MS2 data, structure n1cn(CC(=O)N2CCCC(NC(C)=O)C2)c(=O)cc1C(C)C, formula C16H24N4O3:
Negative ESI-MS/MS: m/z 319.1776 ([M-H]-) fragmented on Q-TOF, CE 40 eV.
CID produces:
m/z (Th)	RelativeIntensity	annotation
81.0440	6	C4H5N2-
82.0170	75
106.0671	4	C7H8N-
110.0145	3
135.0535	5
137.0717	100	C7H9N2O-
139.0871	13	C7H11N2O-
141.1036	73	C7H13N2O-
149.0722	6	C8H9N2O-
151.0873	59	C8H11N2O-
177.0669	13	C9H9N2O2-
277.1714	6
Ion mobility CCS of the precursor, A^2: 183.6
